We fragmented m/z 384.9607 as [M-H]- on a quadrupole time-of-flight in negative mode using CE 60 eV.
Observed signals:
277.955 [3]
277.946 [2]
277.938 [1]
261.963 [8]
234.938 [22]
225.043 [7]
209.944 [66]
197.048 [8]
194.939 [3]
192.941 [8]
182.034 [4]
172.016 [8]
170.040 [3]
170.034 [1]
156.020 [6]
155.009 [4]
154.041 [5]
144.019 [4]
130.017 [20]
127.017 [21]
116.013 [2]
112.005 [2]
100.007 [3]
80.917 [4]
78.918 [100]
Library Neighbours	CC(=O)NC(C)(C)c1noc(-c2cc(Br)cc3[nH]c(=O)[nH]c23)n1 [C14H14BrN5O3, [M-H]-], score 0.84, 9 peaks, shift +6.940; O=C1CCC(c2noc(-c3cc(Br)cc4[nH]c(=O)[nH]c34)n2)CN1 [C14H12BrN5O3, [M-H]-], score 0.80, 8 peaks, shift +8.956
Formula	C12H11BrN4O4S
Name	6-bromo-4-[3-(2-methanesulfonylethyl)-1,2,4-oxadiazol-5-yl]-2,3-dihydro-1H-1,3-benzodiazol-2-one
Smiles	CS(=O)(=O)CCc1noc(-c2cc(Br)cc3[nH]c(=O)[nH]c23)n1
